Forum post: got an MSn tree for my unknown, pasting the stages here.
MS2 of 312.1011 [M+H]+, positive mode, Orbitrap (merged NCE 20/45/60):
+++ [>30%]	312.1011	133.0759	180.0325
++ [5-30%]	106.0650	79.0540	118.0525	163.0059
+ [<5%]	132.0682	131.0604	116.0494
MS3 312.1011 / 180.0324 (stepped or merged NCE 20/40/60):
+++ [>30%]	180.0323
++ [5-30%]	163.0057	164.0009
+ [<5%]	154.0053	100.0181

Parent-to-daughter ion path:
C16H15ClN5+, minus C8H8N2 gives C8H7ClN3+
FORMULA: C16H14ClN5
SMILES: Clc1ccc2ncnc(N3C4CCC3c3cn[nH]c3C4)c2c1
